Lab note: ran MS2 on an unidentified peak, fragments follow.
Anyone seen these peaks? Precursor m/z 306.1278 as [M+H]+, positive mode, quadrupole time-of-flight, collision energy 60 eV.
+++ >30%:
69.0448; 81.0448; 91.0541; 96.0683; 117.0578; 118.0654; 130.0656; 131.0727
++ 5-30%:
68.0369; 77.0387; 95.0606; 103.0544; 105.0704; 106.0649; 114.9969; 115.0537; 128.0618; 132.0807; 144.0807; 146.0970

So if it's [M+H]+, the molecule itself is 306.1278 - 1.0073 = 305.1205 Da.
10 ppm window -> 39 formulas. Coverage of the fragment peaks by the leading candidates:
C13H13F2N7 +1.6 ppm, 98%
C10H14F3N7O -2.2 ppm, 98%
C15H19N3O2S +2.4 ppm, 100%
C8H16FN9OS +7.4 ppm, 100%
Tied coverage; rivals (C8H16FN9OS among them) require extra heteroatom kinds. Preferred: C15H19N3O2S, +2.4 ppm, RDBE 8.
Top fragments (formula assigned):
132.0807 C9H10N+, loss of C6H10N2O2S
131.0727 C9H9N+, loss of C6H11N2O2S
130.0656 C9H8N+, loss of C6H12N2O2S
118.0654 C8H8N+, loss of C7H12N2O2S
117.0578 C8H7N+, loss of C7H13N2O2S
96.0683 C5H8N2+, loss of C10H12NO2S
91.0541 C7H7+, loss of C8H13N3O2S; benzyl/tropylium
81.0448 C4H5N2+, loss of C11H15NO2S
69.0448 C3H5N2+, loss of C12H15NO2S
Fragment-to-structure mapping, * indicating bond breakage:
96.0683 *c1cnn(CC)c1
91.0541 *Cc1ccccc1*
81.0448 *Cn1cc(*)cn1
69.0448 *c1cnn(*)c1
Verdict: 1-[(1-ethyl-1H-pyrazol-4-yl)sulfonyl]-2,3,4,5-tetrahydro-1H-1-benzazepine, formula C15H19N3O2S, SMILES CCn1cc(S(=O)(=O)N2CCCCc3ccccc32)cn1.
